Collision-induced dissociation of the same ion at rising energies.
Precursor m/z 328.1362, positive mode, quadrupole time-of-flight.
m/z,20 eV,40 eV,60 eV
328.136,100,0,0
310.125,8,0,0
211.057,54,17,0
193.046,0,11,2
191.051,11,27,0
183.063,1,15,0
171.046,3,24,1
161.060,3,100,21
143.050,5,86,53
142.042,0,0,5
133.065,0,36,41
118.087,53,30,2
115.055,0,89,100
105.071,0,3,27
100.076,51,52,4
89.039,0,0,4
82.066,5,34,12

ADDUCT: [M+H]+
FORMULA: C16H19F2NO4
SMILES: O=C(C1CC1c1ccc(OC(F)F)cc1)N1CC(O)CC(O)C1
